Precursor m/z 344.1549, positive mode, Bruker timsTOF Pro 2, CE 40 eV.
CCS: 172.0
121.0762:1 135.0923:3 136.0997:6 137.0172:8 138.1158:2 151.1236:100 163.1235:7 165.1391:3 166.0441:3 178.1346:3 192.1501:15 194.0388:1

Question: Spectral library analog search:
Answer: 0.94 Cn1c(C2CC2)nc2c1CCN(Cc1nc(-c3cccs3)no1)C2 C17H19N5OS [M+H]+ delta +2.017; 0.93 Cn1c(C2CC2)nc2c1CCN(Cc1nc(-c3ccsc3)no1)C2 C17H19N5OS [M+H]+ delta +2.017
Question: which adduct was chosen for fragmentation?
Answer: [M+H]+
Question: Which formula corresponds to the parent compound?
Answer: C17H21N5OS
Question: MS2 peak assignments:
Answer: 192.1501 C11H18N3+; 151.1236 C9H15N2+; 137.0172 C6H5N2S+
Question: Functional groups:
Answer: tertiary amine, thiophene, imidazole
Question: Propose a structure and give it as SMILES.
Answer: c1(C(C)C)nc2c(n1C)CCN(Cc1nc(-c3cccs3)no1)C2
